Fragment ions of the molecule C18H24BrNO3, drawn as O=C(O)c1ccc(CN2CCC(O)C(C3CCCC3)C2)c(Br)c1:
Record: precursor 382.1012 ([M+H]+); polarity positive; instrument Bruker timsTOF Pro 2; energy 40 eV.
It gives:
**STRONG (above 30% of base peak)** 212.955 [C8H6BrO2+]
**MEDIUM (5-30%)** 184.962 364.090 [C18H23BrNO2+] 365.097 [C18H24BrNO2+] 382.101 [C18H25BrNO3+]
**WEAK (below 5%)** 79.054 [C6H7+] 81.070 [C6H9+] 152.143 [C10H18N+]
Collision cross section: 181.1
